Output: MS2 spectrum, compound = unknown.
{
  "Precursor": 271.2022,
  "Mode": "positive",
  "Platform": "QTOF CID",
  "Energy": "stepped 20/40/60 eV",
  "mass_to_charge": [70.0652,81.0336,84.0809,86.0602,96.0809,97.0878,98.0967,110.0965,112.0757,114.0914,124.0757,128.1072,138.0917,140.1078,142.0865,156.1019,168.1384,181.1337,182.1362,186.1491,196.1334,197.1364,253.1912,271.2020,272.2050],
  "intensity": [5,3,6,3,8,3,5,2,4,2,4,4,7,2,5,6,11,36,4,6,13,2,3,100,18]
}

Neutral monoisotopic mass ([M+H]+): 271.2022 - 1.0073 = 270.1949 Da
10 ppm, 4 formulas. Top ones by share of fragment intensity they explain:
C14H26N2O3 +2.1 ppm, 82%
C12H23FN6 -7.0 ppm, 16%
C7H23FN8O2 +7.9 ppm, 33%
In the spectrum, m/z 186.1491 is attributed to C10H20NO2+ from C14H26N2O3, which C7H23FN8O2 cannot reproduce.
Highest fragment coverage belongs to C14H26N2O3, which deviates by +2.1 ppm and has RDBE 3.
With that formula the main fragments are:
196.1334 C11H18NO2+, loss of C3H9NO
186.1491 C10H20NO2+, loss of C4H7NO
181.1337 C10H17N2O+, loss of C4H10O2
168.1384 C10H18NO+, loss of C4H9NO2
156.1019 C8H14NO2+, loss of C6H13NO
138.0917 C8H12NO+, loss of C6H15NO2
96.0809 C6H10N+, loss of C8H17NO3
Spectrum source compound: CC(C)(O)C(O)CN1CCCC(C(=O)NC2CC2)C1, C14H26N2O3.
